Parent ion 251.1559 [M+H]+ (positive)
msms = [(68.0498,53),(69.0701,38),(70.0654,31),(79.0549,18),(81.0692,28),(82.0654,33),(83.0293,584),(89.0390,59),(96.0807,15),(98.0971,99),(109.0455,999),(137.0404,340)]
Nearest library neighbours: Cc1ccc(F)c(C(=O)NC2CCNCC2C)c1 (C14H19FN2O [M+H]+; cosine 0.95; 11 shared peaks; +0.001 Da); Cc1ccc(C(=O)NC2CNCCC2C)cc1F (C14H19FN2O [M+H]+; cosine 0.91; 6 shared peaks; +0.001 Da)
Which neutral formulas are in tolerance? C14H19FN2O (+1.9 ppm), C14H22N2S (-7.0 ppm), C7H16F2N8 (+8.1 ppm); 9 CHNOPSFCl formulas within 10 ppm
What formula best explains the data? C14H19FN2O
Which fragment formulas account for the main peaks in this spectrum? 137.0404 C8H6FO+; 109.0455 C7H6F+; 98.0971 C6H12N+; 89.0390 C7H5+; 82.0654 C5H8N+; 70.0654 C4H8N+; 69.0701 C5H9+; 68.0498 C4H6N+
Proposed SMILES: Cc1ccc(F)c(C(=O)NC2CNCCC2C)c1
Proper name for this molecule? 2-fluoro-5-methyl-N-(4-methylpiperidin-3-yl)benzamide
Instrument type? Bruker timsTOF Pro 2
CE: 60 eV
CCS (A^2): 158.5
